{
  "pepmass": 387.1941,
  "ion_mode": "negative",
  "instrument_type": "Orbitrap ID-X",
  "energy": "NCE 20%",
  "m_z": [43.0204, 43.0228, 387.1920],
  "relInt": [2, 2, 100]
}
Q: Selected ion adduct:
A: [M-H]-
Q: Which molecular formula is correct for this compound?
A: C22H24N6O
